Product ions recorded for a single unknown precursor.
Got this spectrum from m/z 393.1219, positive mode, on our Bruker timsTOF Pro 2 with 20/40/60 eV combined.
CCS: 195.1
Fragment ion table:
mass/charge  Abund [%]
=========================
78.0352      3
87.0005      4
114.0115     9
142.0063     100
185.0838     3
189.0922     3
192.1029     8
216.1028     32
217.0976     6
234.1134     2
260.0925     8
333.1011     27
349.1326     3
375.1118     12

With [M+H]+ as the ion type, we get M = 393.1219 - 1.0073 = 392.1146.
162 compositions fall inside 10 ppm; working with C19H21ClN2O5 (+1.8 ppm; RDBE 10).
How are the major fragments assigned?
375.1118 C19H20ClN2O4+, loss of water (H2O)
333.1011 C17H18ClN2O3+, loss of acetic acid (C2H4O2)
260.0925 C14H14NO4+, loss of C5H8ClNO
216.1028 C13H14NO2+, loss of C6H8ClNO3
192.1029 C11H14NO2+, loss of C8H8ClNO3
142.0063 C6H5ClNO+, loss of C13H17NO4
114.0115 C5H5ClN+, loss of C14H17NO5
Which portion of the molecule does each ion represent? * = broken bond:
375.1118 *C(=O)CC1c2cc(OC)c(OC)cc2CCN1C(=O)c1cc(Cl)cn1C
333.1011 *C1c2cc(OC)c(OC)cc2CCN1C(=O)c1cc(Cl)cn1C
260.0925 *C(=O)CC1c2cc(OC)c(OC)cc2CCN1C(*)=O
192.1029 *C1c2cc(OC)c(OC)cc2CCN1*
The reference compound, c12cc(OC)c(OC)cc1C(CC(=O)O)N(C(=O)c1cc(Cl)cn1C)CC2, has the formula C19H21ClN2O5.
